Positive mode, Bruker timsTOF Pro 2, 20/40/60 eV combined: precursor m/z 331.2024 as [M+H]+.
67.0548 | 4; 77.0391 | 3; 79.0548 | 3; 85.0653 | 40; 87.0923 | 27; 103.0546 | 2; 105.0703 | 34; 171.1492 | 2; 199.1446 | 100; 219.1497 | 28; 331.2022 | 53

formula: C19H26N2O3
fragments: 199.1446 C10H19N2O2+; 105.0703 C8H9+; 85.0653 C5H9O+
smiles: C1CCOC(C(=O)N2CCN(C(=O)Cc3ccc(C)cc3)CC2)C1
